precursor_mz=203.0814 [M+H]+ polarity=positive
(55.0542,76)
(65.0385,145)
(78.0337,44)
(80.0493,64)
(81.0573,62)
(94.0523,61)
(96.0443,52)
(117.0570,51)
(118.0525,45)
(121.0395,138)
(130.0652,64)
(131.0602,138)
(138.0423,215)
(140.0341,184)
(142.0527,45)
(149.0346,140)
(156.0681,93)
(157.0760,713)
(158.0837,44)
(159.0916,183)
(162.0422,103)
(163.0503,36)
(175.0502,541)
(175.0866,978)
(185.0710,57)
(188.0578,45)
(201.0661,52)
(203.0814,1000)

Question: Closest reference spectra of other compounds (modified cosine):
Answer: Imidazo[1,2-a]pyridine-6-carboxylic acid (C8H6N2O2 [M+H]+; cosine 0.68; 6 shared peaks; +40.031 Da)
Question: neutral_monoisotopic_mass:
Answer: 202.0742
Question: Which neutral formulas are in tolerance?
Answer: C11H10N2O2 (-0.5 ppm), C8H14ClF3 (+2.5 ppm), C6H11ClN6 (+3.7 ppm)
Question: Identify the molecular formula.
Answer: C11H10N2O2
Question: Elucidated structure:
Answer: O=C(O)c1ccc2nc(C3CC3)cn2c1
Question: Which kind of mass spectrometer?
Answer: Orbitrap ID-X
Question: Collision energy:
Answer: 45% (normalized)
